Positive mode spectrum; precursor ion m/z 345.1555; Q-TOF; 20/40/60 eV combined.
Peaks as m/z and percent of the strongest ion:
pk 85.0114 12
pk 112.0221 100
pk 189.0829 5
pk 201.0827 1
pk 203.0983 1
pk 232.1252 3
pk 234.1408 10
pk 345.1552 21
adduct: [M+H]+
formula: C18H21FN4S
groups: tertiary amine, aniline nitrogen, nitrile, benzene ring, pyrrolidine, thiazole, aryl fluoride
name: 5-fluoro-2-[3-({methyl[(4-methyl-1,3-thiazol-5-yl)methyl]amino}methyl)pyrrolidin-1-yl]benzonitrile
smiles: Cc1ncsc1CN(C)CC1CCN(c2ccc(F)cc2C#N)C1
